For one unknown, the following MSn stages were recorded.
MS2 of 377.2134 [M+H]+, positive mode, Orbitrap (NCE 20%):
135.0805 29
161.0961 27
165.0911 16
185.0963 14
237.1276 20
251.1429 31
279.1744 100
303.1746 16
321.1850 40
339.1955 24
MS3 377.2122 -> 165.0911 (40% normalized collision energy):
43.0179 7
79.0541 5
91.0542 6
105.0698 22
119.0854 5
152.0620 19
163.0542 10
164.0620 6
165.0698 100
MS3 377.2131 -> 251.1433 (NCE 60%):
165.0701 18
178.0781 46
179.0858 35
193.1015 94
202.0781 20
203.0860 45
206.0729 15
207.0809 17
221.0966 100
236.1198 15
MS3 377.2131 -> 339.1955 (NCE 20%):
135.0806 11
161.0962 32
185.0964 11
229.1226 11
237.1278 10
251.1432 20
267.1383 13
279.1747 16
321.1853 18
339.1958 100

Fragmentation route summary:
C22H30FO4+ -(C12H17FO2)-> C10H13O2+
C22H30FO4+ -(C4H11FO3)-> C18H19O+
C22H30FO4+ -(FH3O)-> C22H27O3+
{"formula": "C22H29FO4", "smiles": "CC(=O)C1(O)CCC2C3CC(C)C4=CC(=O)C=CC4(C)C3(F)C(O)CC21C", "name": "fluorometholone"}
